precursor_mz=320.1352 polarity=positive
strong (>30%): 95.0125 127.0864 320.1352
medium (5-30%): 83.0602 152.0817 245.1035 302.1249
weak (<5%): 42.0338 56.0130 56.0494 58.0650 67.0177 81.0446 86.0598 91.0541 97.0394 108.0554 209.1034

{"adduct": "[M+H]+", "neutral_mass": "319.1281", "formula": "C14H17N5O4", "precursor_ion": "C14H18N5O4+", "rdbe": "9", "smiles": "COc1nc(CNC(=O)c2ccoc2)nc(N2CCOCC2)n1", "instrument": "Orbitrap ID-X, MSn scans merged into one pseudo-MS2", "collision_energy": "merged NCE 15/20/40/45/60"}
